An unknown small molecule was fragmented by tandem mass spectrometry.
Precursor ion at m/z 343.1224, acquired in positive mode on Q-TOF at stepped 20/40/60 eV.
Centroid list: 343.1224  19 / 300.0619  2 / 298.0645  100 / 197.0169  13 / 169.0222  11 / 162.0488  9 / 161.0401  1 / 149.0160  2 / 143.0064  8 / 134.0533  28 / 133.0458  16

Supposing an [M+H]+ ion, M works out to 343.1224 - 1.0073 = 342.1151 Da.
75 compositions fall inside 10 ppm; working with C16H20ClFN2O3 (+1.4 ppm; RDBE 7).
Which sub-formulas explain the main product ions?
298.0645 C14H14ClFNO3+, loss of dimethylamine or ethylamine (C2H7N)
197.0169 C10H7ClFO+, loss of C6H14N2O2
169.0222 C9H7ClF+, loss of C7H14N2O3
143.0064 C7H5ClF+, loss of C9H16N2O3
134.0533 C9H7F+, loss of C7H14ClN2O3
133.0458 C9H6F+, loss of C7H15ClN2O3
Interpreted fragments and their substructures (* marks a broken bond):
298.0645 *CCN(CC(=O)O)C(=O)C1CC1c1c(F)cccc1Cl
197.0169 *C(=O)C1CC1c1c(F)cccc1Cl
169.0222 *C1CC1c1c(F)cccc1Cl
143.0064 *C(*)c1c(F)cccc1Cl
Compound: O=C(C1CC1c1c(F)cccc1Cl)N(CCN(C)C)CC(=O)O; Formula: C16H20ClFN2O3
Can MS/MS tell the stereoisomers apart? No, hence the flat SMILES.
